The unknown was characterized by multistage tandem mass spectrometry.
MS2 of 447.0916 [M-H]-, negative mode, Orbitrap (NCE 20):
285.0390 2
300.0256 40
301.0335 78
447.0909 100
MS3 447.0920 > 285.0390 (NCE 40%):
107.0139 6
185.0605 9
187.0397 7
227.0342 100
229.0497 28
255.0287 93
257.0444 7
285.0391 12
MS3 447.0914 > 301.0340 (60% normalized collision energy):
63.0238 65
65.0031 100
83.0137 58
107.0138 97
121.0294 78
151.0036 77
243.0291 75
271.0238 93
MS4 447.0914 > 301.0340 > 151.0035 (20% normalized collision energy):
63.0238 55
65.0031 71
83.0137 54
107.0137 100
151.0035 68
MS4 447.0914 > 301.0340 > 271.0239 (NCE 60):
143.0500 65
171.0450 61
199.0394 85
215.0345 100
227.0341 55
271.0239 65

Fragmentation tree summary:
C21H19O11- -(C6H10O5)-> C15H9O6-
C21H19O11- -(C6H10O4)-> C15H9O7- -(CH2O)-> C14H7O6-
Q: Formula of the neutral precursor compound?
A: C21H20O11
Q: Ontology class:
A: Flavonoid glycosides
Q: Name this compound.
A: quercitrin
Q: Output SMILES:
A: CC1OC(Oc2c(-c3ccc(O)c(O)c3)oc3cc(O)cc(O)c3c2=O)C(O)C(O)C1O
